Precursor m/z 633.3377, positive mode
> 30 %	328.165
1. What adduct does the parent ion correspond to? [2M+Na]+
2. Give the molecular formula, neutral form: C16H23N3O3
3. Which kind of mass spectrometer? Bruker timsTOF Pro 2
4. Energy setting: 20 eV
5. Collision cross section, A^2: 248.2
